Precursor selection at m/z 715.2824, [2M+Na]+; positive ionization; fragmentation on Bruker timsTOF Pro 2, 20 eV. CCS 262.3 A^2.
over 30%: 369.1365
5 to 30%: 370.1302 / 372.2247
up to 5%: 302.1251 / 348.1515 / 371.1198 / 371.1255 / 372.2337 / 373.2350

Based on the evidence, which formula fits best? C17H22N4O2S
